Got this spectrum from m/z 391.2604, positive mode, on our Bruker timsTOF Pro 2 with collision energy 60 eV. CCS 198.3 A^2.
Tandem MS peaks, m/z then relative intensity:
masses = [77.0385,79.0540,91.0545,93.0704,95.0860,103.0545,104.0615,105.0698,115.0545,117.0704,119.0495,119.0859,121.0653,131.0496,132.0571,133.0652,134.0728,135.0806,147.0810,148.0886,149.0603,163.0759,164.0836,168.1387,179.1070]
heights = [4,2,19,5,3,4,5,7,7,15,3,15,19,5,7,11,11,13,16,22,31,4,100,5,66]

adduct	[M+H]+
formula	C22H34N2O4
smiles	COc1cc(C)c(C(C)NC(=O)CN2CCOC3(CCCCC3)C2)cc1OC
